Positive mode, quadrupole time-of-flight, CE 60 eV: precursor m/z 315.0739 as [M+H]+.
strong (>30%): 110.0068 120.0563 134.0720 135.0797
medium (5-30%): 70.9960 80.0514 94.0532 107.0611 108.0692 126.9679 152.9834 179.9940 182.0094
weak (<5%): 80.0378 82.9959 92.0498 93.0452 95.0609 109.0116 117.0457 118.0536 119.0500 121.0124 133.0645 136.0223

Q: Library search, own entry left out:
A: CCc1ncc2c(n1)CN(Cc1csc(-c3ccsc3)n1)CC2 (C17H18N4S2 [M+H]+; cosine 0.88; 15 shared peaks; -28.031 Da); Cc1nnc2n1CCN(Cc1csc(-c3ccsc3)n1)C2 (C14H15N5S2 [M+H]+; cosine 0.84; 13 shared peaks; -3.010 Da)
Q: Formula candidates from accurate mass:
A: C11H17ClF2N2O2S (-0.3 ppm), C15H14N4S2 (+2.0 ppm), C11H11F5N2O3 (-7.5 ppm); 74 CHNOPSFCl formulas within 10 ppm
Q: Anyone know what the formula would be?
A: C15H14N4S2
Q: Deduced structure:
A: c1ncc2c(n1)CN(Cc1csc(-c3ccsc3)n1)CC2
